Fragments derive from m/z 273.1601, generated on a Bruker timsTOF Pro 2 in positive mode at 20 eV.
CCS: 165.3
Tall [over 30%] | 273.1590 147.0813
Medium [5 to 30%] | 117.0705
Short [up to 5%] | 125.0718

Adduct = [M+H]+
Formula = C16H20N2O2
Precursor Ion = C16H21N2O2+
Groups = alcohol; tertiary amine; nitrile; benzene ring; pyrrolidine
Smiles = N#CCC1(O)CCN(Cc2cccc3c2CCOC3)C1
